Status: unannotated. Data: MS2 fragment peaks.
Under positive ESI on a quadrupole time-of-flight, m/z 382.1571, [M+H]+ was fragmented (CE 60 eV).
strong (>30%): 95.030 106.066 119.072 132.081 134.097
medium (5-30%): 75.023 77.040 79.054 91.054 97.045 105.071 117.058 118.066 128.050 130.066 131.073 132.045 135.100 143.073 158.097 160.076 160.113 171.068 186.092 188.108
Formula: C21H20FN3O3. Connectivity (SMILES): CCc1ccc(N2CC(c3nc(COc4ccccc4F)no3)CC2=O)cc1.
